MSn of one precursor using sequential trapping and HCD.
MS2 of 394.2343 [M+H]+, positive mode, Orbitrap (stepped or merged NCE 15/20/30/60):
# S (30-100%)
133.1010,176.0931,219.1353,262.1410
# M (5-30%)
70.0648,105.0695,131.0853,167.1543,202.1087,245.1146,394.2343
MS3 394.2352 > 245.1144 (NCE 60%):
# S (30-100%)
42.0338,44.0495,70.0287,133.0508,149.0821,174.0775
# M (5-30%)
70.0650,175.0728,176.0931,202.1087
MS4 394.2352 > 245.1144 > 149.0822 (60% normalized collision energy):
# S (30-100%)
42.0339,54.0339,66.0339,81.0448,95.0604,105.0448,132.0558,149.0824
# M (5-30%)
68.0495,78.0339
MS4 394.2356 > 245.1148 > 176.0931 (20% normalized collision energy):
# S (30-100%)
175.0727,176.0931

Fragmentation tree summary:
C21H28N7O+ -(C10H15N)-> C11H13N6O+ -(C3H3NO)-> C8H10N5+
FORMULA	C21H27N7O
NAME	N-[1-(3,5-dimethylphenyl)ethyl]-4-{1-methyl-1H-pyrazolo[3,4-d]pyrimidin-4-yl}piperazine-1-carboxamide
SMILES	Cc1cc(C)cc(C(C)NC(=O)N2CCN(c3ncnc4c3cnn4C)CC2)c1
